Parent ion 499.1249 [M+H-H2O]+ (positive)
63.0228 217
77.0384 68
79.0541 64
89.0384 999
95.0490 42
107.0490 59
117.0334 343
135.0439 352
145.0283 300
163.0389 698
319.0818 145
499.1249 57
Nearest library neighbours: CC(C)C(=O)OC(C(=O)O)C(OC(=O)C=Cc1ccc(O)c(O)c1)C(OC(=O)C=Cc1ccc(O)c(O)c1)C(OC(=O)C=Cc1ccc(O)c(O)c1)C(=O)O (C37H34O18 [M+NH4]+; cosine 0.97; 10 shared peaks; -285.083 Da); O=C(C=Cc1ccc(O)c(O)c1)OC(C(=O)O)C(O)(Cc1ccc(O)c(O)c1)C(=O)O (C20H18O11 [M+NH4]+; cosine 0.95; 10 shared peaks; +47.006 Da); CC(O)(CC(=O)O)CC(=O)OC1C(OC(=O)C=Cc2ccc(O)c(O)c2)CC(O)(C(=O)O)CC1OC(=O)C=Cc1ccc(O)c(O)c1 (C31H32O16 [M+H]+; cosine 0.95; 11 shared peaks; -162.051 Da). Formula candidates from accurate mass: C29H25ClN2O3S (+1.4 ppm), C20H26F5N2O4PS (+2.1 ppm), C25H24O12 (+2.7 ppm), C25H23F3N4OS2 (+3.2 ppm), C15H30ClN8O4PS2 (+4.7 ppm); 278 CHNOPSFCl formulas within 5 ppm. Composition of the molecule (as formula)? C25H24O12. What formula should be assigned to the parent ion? C25H23O11+. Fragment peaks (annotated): 163.0389 C9H7O3+; 145.0283 C9H5O2+; 135.0439 C8H7O2+; 117.0334 C8H5O+; 89.0384 C7H5+. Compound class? Alcohols and polyols. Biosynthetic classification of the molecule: Shikimates and Phenylpropanoids / Phenylpropanoids (C6-C3) / Cinnamic acids and derivatives. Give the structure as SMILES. C(=O)(C=Cc1ccc(O)c(O)c1)OC1CC(O)(C(=O)O)CC(OC(=O)C=Cc2ccc(O)c(O)c2)C1O. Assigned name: Dicaffeoylquinic acid. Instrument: Orbitrap ID-X, MSn scans merged into one pseudo-MS2. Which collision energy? stepped or merged NCE 20/30/40/60.
